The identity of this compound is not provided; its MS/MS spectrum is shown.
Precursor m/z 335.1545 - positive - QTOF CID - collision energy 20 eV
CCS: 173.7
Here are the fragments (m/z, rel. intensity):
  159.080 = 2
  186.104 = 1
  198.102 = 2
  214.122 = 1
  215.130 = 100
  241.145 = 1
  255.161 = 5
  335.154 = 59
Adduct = [M+H]+
Formula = C16H22N4O2S
Smiles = c1cccc2nc(CN(C(C)CS(C)(=O)=O)C3CC3)nc(N)c12
